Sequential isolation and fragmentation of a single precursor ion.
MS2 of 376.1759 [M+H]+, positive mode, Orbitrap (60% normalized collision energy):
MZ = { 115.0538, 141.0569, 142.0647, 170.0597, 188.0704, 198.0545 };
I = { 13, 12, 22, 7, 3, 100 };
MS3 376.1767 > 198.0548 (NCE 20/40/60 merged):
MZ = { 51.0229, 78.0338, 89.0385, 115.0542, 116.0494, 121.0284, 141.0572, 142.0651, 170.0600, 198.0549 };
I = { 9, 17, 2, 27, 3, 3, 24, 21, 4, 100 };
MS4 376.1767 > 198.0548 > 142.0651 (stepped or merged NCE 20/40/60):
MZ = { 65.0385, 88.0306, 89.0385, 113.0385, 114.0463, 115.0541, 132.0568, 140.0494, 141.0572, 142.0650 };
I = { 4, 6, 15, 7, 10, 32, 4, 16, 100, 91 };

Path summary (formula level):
C21H22N5O2+ -(C9H14N4)-> C12H8NO2+ -(C2O2)-> C10H8N+
Formula: C21H21N5O2
Smiles: Nc1nccc(C2CCCN(C(=O)c3ccc(Oc4cccnc4)cc3)C2)n1
